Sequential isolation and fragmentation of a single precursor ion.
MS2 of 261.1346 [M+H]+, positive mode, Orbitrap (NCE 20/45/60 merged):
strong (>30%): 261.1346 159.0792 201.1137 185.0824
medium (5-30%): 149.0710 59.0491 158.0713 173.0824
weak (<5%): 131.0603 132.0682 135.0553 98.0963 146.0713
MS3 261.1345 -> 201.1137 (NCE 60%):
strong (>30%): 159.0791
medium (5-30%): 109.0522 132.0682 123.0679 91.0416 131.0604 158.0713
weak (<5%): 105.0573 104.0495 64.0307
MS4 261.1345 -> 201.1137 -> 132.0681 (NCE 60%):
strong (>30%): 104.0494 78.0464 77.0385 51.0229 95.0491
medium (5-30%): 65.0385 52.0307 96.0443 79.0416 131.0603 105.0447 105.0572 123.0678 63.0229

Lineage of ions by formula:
C13H17N4O2+ -(C2H4O2)-> C11H13N4+ -(C3H5N2)-> C8H8N2+
- Assigned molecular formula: C13H16N4O2
- Connectivity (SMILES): COC(C)C(=O)NCc1ccnc(-n2ccnc2)c1
